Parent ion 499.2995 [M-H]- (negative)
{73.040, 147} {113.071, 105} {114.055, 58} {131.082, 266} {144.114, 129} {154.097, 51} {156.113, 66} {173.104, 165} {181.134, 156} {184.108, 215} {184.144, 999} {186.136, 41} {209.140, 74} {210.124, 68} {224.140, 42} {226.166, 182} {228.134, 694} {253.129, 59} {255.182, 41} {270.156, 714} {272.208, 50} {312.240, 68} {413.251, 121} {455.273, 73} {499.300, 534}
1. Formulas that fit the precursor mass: C21H40N8O6 (-0.6 ppm), C23H45N6O2PS (+1.1 ppm), C25H46ClN4O2P (+4.2 ppm), C27H49O4PS (-4.3 ppm), C34H41FO2 (-4.6 ppm); 62 CHNOPSFCl formulas within 5 ppm
2. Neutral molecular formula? C21H40N8O6
3. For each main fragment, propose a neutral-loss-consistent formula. 455.273 C19H35N8O5-, 413.251 C18H33N6O5-, 270.156 C11H20N5O3-, 226.166 C10H20N5O-, 173.104 C6H13N4O2-, 144.114 C6H14N3O-, 113.071 C5H9N2O-, 73.040 C2H5N2O-
4. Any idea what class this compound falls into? Organic Polymers / Polypeptides
5. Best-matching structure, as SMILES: C(CCN=C(N)N)C(NC(=O)C1CCCN1C(=O)C(CCCCN)NC(=O)C(N)C(C)O)C(=O)O
6. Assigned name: Tuftsin
7. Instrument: Orbitrap ID-X
8. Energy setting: stepped or merged NCE 20/45/60
